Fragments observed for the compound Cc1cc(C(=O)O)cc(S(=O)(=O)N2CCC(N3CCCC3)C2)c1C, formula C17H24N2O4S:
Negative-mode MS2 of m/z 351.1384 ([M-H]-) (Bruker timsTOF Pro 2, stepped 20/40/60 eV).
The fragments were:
63.963 95
64.970 98
203.086 999
307.150 103
351.139 985
